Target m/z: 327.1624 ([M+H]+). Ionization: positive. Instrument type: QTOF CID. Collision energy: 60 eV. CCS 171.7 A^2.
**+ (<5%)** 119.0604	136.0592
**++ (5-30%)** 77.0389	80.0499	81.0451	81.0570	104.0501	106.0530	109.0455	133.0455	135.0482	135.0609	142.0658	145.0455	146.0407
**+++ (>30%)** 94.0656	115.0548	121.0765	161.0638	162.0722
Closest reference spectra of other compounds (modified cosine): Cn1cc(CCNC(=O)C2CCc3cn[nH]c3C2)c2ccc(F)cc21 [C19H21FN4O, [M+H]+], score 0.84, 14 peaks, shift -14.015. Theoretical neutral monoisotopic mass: 326.1543. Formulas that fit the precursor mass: C18H19FN4O (+2.6 ppm), C17H24ClFN2O (-3.1 ppm), C18H27FS2 (+4.0 ppm), C21H18N4 (+6.1 ppm), C9H23ClN8O3 (-9.3 ppm); 40 CHNOPSFCl formulas within 10 ppm. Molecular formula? C18H19FN4O. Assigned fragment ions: 162.0722 C10H9FN+, 161.0638 C10H8FN+, 133.0455 C9H6F+, 121.0765 C7H9N2+, 115.0548 C9H7+, 109.0455 C7H6F+, 94.0656 C6H8N+, 77.0389 C6H5+. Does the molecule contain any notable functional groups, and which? amide, benzene ring, indole, pyrazole, aryl fluoride. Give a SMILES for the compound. C(=O)(NCCc1c[nH]c2ccc(F)cc12)C1CCc2cn[nH]c2C1.
